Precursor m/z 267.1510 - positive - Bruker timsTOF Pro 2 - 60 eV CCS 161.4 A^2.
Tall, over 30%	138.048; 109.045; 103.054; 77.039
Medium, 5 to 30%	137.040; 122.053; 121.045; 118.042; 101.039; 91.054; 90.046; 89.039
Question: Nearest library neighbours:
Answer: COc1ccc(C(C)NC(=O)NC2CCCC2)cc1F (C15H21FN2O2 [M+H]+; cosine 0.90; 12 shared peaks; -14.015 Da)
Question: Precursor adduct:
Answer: [M+H]+
Question: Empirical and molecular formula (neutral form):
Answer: C14H19FN2O2
Question: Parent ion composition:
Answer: C14H20FN2O2+
Question: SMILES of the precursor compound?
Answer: C=C(C)CNC(=O)NC(C)c1ccc(OC)c(F)c1
Question: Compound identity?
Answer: 1-[1-(3-fluoro-4-methoxyphenyl)ethyl]-3-(2-methylprop-2-en-1-yl)urea
